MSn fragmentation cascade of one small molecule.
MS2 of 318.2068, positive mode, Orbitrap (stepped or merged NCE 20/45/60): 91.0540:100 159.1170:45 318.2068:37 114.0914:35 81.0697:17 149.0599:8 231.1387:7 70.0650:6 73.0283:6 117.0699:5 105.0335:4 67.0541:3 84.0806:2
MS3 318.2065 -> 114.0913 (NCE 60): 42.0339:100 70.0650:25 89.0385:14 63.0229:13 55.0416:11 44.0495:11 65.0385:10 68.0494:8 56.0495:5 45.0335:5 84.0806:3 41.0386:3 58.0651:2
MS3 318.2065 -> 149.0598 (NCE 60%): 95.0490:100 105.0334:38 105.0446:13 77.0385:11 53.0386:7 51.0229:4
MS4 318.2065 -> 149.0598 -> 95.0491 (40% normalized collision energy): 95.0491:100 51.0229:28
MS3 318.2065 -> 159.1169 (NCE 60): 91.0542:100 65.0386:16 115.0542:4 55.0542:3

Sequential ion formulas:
C19H28NO3+ -(C13H16O2)-> C6H12NO+
C19H28NO3+ -(C10H19NO)-> C9H9O2+ -(C3H2O)-> C6H7O+
C19H28NO3+ -(C7H13NO3)-> C12H15+
Ionization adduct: [M+H]+. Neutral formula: C19H27NO3. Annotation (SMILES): C1CCCCC1(C(=O)OCCN1CCOCC1)c1ccccc1.
